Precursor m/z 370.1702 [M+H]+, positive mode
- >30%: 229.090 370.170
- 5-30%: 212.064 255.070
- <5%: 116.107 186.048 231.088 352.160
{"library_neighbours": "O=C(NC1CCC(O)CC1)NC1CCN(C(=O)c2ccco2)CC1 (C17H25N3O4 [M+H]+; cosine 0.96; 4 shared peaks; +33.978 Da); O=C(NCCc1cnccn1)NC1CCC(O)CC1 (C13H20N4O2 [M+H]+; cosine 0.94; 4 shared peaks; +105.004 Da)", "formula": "C18H25ClFN3O2", "smiles": "c1cc(C2C(NC(=O)NCC3CCC(O)C3)CCN2C)cc(F)c1Cl", "instrument": "Bruker timsTOF Pro 2", "collision_energy": "20 eV", "ccs": "195.2"}
